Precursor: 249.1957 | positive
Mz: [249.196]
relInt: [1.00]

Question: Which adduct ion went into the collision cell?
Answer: [M+H]+
Question: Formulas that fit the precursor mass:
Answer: C15H24N2O (-1.8 ppm), C8H21FN8 (+4.4 ppm)
Question: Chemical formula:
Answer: C15H24N2O
Question: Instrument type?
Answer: Orbitrap ID-X
Question: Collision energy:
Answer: NCE 20%
